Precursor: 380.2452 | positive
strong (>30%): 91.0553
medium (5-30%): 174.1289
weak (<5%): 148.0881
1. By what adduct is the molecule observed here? [M+H]+
2. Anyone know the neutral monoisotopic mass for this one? 379.2372
3. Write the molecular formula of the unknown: C22H29N5O
4. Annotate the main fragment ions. 174.1289 C12H16N+, 91.0553 C7H7+
5. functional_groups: tertiary amine, benzene ring, piperidine, pyrazole
6. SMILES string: Cc1c(-c2cc(CN(C)C3CCCN(Cc4ccccc4)C3)on2)cnn1C
7. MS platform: Bruker timsTOF Pro 2
8. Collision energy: 60 eV
9. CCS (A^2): 195.5
